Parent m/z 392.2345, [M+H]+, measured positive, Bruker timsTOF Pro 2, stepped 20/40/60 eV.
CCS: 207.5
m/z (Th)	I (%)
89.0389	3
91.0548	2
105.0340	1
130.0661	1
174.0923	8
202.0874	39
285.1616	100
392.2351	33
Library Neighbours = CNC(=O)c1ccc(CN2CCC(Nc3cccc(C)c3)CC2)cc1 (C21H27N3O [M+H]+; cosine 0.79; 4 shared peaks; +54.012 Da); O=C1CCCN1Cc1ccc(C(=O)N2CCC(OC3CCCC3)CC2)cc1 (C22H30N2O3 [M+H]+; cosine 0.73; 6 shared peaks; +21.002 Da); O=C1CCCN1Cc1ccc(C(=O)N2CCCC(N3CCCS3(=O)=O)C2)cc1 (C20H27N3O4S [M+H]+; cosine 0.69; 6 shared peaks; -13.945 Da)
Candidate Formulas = C24H29N3O2 (+3.2 ppm), C19H35FNO4P (-4.0 ppm), C21H30F5N (-6.7 ppm), C22H28F3N3 (+9.4 ppm); 44 CHNOPSFCl formulas within 10 ppm
Formula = C24H29N3O2
Precursor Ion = C24H30N3O2+
Fragments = 285.1616 C17H21N2O2+, 202.0874 C12H12NO2+, 174.0923 C11H12NO+
Smiles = CN(CC1CCCN1C(=O)c1ccc(CN2CCCC2=O)cc1)c1ccccc1
